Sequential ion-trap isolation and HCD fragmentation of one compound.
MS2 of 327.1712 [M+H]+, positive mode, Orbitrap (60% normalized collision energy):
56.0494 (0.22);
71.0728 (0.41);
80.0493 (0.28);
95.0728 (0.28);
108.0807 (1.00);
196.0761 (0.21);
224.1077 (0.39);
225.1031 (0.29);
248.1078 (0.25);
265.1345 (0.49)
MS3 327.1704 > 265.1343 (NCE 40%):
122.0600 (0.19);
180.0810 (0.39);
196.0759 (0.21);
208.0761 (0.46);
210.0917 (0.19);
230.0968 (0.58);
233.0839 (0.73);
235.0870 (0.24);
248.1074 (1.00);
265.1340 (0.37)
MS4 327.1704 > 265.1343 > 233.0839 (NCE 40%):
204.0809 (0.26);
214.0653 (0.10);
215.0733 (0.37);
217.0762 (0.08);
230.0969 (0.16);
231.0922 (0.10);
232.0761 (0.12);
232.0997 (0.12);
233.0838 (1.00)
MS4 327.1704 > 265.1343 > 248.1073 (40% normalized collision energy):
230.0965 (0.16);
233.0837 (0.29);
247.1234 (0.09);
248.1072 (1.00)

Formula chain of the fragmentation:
C19H23N2O3+ -(C2H6O2)-> C17H17N2O+ -(CH6N)-> C16H11NO+
C19H23N2O3+ -(C2H6O2)-> C17H17N2O+ -(H3N)-> C17H14NO+
{"formula": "C19H22N2O3", "class": "Organoheterocyclic compounds > Indoles and derivatives", "smiles": "C1C2N=C(CC)C3CC(OCC23)C12C(=O)N(OC)c1ccccc12", "name": "Humantenmine", "reported_from": "Gelsemium elegans, Gelsemium sempervirens"}
